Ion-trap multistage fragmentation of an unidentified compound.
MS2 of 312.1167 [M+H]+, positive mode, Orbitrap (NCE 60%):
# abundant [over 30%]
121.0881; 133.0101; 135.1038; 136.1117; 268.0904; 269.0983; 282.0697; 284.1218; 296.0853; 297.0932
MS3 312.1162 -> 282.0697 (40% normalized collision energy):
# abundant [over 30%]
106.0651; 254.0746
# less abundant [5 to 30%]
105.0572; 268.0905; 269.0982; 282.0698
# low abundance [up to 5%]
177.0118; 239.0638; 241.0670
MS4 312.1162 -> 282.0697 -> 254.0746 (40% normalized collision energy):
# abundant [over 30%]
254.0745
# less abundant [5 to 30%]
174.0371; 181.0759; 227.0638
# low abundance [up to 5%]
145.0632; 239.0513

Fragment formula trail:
C17H18N3OS+ -(C2H6)-> C15H12N3OS+ -(CO)-> C14H12N3S+
Which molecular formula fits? C17H17N3OS. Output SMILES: CC(C)(C)c1cc(C(=O)Nc2nc3ccccc3s2)ccn1.
